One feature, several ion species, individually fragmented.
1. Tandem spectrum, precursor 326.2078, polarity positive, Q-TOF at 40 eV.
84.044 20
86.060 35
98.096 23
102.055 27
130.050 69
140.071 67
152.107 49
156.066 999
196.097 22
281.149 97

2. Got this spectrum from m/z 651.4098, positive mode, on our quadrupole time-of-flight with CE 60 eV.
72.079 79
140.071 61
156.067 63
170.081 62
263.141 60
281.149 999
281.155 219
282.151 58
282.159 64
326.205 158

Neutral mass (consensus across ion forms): 325.2005 from 326.2078 as [M+H]+, 325.2013 from 651.4098 as [2M+H]+
Elemental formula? C16H27N3O4. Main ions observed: from the [M+H]+ precursor, 281.149 C14H21N2O4+, 156.066 C7H10NO3+, 152.107 C9H14NO+, 140.071 C7H10NO2+, 130.050 C5H8NO3+. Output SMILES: CN(C)CCN(CC(=O)O)C(=O)C1CC(=O)N(C2CCCC2)C1.
